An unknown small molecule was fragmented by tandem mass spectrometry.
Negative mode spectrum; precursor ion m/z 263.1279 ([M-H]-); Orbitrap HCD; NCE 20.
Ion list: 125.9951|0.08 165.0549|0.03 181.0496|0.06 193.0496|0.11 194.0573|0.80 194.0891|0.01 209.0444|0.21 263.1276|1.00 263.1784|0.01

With [M-H]- as the ion type, we get M = 263.1279 + 1.0073 = 264.1352.
Filtering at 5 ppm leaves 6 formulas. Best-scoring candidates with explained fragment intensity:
C9H21N4O3P +0.2 ppm, 0%
C16H21FS +1.4 ppm, 0%
C8H17FN6O3 +2.1 ppm, 2%
C13H22F2OS -2.9 ppm, 83%
C15H20O4 -3.7 ppm, 83%
Equal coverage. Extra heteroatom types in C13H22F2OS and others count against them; C15H20O4 stands (-3.7 ppm, RDBE 6).
Subformula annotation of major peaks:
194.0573 C10H10O4-, loss of C5H9
193.0496 C10H9O4-, loss of C5H10
181.0496 C9H9O4-, loss of C6H10
125.9951 C5H2O4-, loss of C10H17
Possible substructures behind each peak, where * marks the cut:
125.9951 *C1(*)C(=O)C(O)=C(O)C1=O
Taken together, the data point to hulupinic acid (C15H20O4; C1(=O)C(O)=C(O)C(=O)C1(CC=C(C)C)CC=C(C)C).
What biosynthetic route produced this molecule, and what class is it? Terpenoids / Meroterpenoids / Polyprenylated cyclic polyketides (Hop meroterpenoids)
